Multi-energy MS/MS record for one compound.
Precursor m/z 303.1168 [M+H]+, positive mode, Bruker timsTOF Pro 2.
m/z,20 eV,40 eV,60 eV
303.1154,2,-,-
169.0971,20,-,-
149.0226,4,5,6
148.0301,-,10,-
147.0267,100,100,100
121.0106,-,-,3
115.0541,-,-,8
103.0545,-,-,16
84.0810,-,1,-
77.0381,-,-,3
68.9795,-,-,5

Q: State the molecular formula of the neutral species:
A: C16H18N2O2S
Q: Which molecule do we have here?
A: N-[(1-benzothiophen-3-yl)methyl]-N,1-dimethyl-5-oxopyrrolidine-3-carboxamide
Q: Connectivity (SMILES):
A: CN1CC(C(=O)N(C)Cc2csc3ccccc23)CC1=O
